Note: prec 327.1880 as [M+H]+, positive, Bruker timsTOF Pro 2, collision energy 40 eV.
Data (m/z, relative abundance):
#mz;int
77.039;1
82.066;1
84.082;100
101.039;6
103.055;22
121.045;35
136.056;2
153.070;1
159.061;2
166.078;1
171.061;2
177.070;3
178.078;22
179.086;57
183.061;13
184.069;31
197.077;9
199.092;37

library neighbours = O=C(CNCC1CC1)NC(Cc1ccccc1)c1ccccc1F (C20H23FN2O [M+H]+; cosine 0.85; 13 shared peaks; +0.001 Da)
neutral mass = 326.1794
candidate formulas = C18H28FO2P (-1.1 ppm), C20H23FN2O (+3.9 ppm), C15H23F5N2 (+7.9 ppm), C11H27ClN6O3 (-7.9 ppm); 30 CHNOPSFCl formulas within 10 ppm
formula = C20H23FN2O
smiles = c1(C(Cc2ccccc2)NC(=O)CN(C)C2CC2)ccccc1F
